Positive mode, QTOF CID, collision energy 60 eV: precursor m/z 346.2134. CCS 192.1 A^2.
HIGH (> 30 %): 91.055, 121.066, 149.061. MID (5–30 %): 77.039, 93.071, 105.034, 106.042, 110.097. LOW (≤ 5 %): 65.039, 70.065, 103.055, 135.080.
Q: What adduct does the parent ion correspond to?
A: [M+H]+
Q: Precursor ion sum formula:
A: C19H28N3O3+
Q: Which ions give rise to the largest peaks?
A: 149.061 C9H9O2+; 121.066 C8H9O+; 110.097 C7H12N+; 91.055 C7H7+; 77.039 C6H5+
Q: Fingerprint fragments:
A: 105.034 = benzoyl, 77.039 = phenyl, 70.065 = pyrrolinium (proline/pyrrolidine immonium)
Q: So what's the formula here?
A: C19H27N3O3
Q: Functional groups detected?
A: amide, methoxy, tertiary amine, benzene ring, piperidine, pyrrolidine
Q: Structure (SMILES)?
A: COc1cc(C(=O)N2CCC(N3CCCC3C(N)=O)CC2)ccc1C
